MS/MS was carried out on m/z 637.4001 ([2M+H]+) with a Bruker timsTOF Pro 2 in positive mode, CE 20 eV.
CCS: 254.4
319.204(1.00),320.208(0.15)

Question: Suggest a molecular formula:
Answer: C16H23FN6
Question: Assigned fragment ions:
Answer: 319.204 C16H24FN6+
